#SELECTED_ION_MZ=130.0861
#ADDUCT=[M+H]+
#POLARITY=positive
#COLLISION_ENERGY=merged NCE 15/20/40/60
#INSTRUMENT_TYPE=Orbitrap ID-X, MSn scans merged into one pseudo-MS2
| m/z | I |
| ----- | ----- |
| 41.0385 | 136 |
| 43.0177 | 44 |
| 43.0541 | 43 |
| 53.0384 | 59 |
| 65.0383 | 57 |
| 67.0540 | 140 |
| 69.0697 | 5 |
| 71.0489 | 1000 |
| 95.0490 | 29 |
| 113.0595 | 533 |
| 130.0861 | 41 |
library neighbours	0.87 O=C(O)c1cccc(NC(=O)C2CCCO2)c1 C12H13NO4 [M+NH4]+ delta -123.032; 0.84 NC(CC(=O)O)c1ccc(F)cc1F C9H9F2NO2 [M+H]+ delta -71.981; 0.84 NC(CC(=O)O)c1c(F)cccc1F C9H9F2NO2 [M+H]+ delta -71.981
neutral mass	129.0790
candidate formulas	C6H11NO2 (-1.2 ppm)
formula	C6H11NO2
precursor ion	C6H12NO2+
class	Carboxylic acids and derivatives / Amino acids, peptides, and analogues
smiles	C=CC(N)CCC(=O)O
name	vigabatrin
